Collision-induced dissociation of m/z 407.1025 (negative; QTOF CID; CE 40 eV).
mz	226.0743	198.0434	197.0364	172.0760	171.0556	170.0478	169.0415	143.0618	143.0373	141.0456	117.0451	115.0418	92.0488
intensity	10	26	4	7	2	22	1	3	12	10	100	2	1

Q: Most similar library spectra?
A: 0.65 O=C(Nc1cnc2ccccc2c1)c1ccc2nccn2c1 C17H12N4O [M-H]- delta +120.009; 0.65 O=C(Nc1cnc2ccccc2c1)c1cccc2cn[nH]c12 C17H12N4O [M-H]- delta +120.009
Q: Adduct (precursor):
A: [M-H]-
Q: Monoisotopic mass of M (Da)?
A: 408.1102
Q: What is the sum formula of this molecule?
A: C20H17ClN6O2
Q: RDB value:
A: 15
Q: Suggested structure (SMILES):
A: CCc1onc(-c2ccccc2Cl)c1C(=O)NCc1nnnn1-c1ccccc1
